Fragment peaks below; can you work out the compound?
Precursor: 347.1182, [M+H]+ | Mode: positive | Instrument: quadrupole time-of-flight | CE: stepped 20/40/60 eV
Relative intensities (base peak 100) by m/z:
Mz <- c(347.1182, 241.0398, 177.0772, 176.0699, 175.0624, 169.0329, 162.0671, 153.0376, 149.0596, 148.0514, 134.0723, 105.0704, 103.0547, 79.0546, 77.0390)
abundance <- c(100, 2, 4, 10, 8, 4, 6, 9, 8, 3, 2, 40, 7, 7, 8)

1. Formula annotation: C16H18N4O3S
2. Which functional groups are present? sulfonamide, benzene ring, furan
3. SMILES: Cc1ccc(S(=O)(=O)NCCc2nnc(-c3ccco3)[nH]2)cc1C
